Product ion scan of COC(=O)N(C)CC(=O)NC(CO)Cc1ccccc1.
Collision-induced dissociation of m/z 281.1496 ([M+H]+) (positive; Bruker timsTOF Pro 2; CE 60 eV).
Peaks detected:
65.0391:6 69.0456:6 91.0549:100 102.0553:33 105.0681:9 115.0553:82 116.0520:13 117.0587:11 117.0688:14
